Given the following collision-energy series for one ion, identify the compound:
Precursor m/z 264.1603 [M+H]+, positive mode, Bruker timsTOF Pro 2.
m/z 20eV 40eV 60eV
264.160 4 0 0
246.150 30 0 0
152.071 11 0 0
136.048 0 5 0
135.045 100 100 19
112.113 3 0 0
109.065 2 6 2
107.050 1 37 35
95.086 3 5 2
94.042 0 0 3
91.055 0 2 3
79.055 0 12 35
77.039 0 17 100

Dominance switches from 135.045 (C8H7O2+) to 77.039 (C6H5+) across the collision energy range.
1. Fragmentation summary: 246.150 C15H20NO2+, 152.071 C8H10NO2+, 135.045 C8H7O2+, 107.050 C7H7O+, 79.055 C6H7+, 77.039 C6H5+
2. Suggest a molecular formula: C15H21NO3
3. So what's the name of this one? N-(2-cyclopentyl-2-hydroxyethyl)-3-hydroxy-4-methylbenzamide
4. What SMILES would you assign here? Cc1ccc(C(=O)NCC(O)C2CCCC2)cc1O
